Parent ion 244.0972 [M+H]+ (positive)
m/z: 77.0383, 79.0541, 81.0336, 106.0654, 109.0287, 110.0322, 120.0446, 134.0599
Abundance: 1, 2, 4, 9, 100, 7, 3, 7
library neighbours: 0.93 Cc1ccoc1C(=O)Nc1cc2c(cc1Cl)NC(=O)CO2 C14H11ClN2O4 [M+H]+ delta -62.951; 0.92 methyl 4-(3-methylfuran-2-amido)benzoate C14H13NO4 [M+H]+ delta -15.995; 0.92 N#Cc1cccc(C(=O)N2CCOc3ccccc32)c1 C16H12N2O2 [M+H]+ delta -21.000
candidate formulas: C14H13NO3 (+1.6 ppm), C9H16F3NOS (-2.2 ppm), C12H15F2NS (+2.5 ppm), C8H14N5O2P (+5.8 ppm), C9H13F4NO2 (+6.9 ppm); 17 CHNOPSFCl formulas within 10 ppm
formula: C14H13NO3
smiles: c12ccccc1N(C(=O)c1occc1C)CCO2
name: 4-(3-methylfuran-2-carbonyl)-3,4-dihydro-2H-1,4-benzoxazine
instrument: Bruker timsTOF Pro 2
collision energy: 40 eV
ccs: 149.4
